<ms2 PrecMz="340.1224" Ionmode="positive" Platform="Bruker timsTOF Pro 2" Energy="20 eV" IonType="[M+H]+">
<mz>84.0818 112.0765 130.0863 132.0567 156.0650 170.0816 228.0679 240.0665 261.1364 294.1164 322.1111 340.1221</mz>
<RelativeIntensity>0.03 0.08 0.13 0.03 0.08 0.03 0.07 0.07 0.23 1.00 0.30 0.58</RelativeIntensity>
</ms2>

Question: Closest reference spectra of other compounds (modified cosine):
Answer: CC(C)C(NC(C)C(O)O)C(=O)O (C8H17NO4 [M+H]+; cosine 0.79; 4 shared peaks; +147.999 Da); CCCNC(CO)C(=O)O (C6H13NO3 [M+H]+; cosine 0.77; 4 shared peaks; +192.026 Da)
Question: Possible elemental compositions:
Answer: C16H21NO5S (+3.2 ppm), C14H18FN5O2S (-4.1 ppm), C9H21F3N3O5P (-5.8 ppm); 62 CHNOPSFCl formulas within 10 ppm
Question: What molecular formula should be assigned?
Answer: C16H21NO5S
Question: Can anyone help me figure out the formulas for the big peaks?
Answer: 322.1111 C16H20NO4S+; 294.1164 C15H20NO3S+; 261.1364 C15H19NO3+; 228.0679 C10H14NO3S+; 156.0650 C7H10NO3+; 130.0863 C6H12NO2+; 112.0765 C6H10NO+; 84.0818 C5H10N+
Question: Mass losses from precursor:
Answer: H2O (water) to 322.1111; CH2O2 (formic acid (or H2O + CO)) to 294.1164
Question: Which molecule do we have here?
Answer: 1-(2-methanesulfonyl-3-phenylpropanoyl)piperidine-4-carboxylic acid
Question: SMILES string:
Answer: CS(=O)(=O)C(Cc1ccccc1)C(=O)N1CCC(C(=O)O)CC1
